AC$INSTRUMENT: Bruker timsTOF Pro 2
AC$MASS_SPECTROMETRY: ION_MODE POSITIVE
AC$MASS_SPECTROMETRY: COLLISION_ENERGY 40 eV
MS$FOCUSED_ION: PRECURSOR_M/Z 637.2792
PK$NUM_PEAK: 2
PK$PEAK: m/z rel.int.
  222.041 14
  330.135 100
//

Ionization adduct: [2M+Na]+. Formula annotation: C16H22ClN3O. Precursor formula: C32H44Cl2N6NaO2+.
